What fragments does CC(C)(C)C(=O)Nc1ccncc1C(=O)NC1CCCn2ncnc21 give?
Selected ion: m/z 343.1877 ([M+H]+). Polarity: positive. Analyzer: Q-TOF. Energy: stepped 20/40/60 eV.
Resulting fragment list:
+++ [over 30%]: m/z 121.040 [C6H5N2O+] 122.072 [C6H8N3+] 139.098 [C6H11N4+] 205.098 [C11H13N2O2+] 259.131 [C12H15N6O+] 343.188 [C17H23N6O2+]
++ [5 to 30%]: m/z 93.045 [C5H5N2+]
Ion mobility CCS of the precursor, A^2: 190.0
